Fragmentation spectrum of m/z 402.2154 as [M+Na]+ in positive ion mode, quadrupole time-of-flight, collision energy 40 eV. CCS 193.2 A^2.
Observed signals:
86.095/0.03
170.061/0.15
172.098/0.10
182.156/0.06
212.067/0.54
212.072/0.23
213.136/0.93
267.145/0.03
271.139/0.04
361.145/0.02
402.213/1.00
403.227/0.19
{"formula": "C23H29N3O2", "smiles": "CCCN(C(=O)CCNC(=O)Cc1ccccc1)C1CCCc2cccnc21"}
